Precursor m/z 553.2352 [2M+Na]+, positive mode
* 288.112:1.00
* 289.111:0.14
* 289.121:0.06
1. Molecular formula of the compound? C13H16FN3O2
2. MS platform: Bruker timsTOF Pro 2
3. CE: 40 eV
4. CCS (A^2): 221.1
